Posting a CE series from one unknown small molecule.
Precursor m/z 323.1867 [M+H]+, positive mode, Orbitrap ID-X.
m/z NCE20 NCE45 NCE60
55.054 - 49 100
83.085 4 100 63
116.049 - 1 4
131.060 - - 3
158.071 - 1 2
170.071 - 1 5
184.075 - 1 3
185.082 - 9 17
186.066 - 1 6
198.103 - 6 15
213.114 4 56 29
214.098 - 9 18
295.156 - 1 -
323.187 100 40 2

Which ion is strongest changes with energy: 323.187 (C19H23N4O+) at the low end, 55.054 (C4H7+) at the high end.
FRAGMENTS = 213.114 C12H13N4+; 185.082 C10H9N4+; 83.085 C6H11+; 55.054 C4H7+
FORMULA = C19H22N4O
SMILES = n1c(-c2cccc(-c3ccnn3CC)c2)noc1C1CCCCC1
